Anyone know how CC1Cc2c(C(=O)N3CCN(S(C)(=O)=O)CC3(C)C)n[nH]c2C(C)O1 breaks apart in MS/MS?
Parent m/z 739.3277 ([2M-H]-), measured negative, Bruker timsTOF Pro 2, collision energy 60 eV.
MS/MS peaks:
masses: [291.1835, 220.1096, 369.1599, 247.1564, 176.0823, 93.9968]
heights: [100, 68, 22, 5, 4, 4]
CCS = 265.9
